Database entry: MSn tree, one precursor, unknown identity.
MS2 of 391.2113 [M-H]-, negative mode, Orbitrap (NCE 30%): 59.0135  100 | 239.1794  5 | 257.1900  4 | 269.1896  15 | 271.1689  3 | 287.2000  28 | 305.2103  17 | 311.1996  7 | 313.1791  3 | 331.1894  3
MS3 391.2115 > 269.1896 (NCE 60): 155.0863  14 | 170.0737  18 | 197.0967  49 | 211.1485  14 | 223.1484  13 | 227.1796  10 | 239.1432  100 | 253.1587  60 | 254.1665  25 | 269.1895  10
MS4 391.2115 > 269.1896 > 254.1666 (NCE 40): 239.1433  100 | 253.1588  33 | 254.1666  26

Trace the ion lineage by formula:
C22H31O6- -(C3H6O5)-> C19H25O- -(CH3)-> C18H22O-
{"formula": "C22H32O6", "smiles": "CC(=O)OCC(=CC(=O)O)CCC1C(C=O)=CC(O)C2C(C)(C)CCCC12C"}
